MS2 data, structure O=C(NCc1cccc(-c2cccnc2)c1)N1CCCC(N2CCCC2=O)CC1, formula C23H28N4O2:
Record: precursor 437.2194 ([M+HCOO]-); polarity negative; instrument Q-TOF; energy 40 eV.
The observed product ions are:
ProductMz: 84.045, 183.089, 209.073, 391.207
I: 15, 16, 100, 26
annotation: C4H6NO-, -, C13H9N2O-, -
CCS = 211.6
